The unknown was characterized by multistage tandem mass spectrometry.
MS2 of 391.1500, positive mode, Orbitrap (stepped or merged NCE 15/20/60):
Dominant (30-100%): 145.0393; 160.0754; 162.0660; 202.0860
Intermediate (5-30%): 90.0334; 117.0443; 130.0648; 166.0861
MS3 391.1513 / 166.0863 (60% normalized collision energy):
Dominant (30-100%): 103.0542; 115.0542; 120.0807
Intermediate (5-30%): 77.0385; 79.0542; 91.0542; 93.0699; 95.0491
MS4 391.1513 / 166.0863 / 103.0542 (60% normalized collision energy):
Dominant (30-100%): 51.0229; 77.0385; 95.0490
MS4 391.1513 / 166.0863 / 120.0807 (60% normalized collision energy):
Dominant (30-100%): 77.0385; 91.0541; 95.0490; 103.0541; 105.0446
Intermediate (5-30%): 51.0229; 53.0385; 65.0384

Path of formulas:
C20H19N6O3+, minus C11H7N5O gives C9H12NO2+, minus CH2O2 gives C8H10N+
Fragmented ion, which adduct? [M+H]+. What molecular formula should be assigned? C20H18N6O3. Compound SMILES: C(Cc1c[nH]c2ccccc12)(NC(=O)c1ccccc1-n1cnnn1)C(=O)OC.
